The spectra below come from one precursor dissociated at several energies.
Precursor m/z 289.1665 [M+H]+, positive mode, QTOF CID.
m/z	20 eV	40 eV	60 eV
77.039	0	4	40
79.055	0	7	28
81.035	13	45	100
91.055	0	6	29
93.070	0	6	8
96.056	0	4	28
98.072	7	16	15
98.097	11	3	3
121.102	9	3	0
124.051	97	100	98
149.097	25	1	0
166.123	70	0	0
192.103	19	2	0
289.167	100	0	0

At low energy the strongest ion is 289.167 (C15H21N4O2+), but at high energy 81.035 (C5H5O+) outgrows it.
fragments	192.103 C11H14NO2+; 166.123 C10H16NO+; 149.097 C10H13O+; 124.051 C5H6N3O+; 98.097 C6H12N+; 98.072 C4H8N3+; 96.056 C4H6N3+; 91.055 C7H7+
formula	C15H20N4O2
smiles	Cn1nccc1NC(=O)N1CCCCCC1c1ccco1
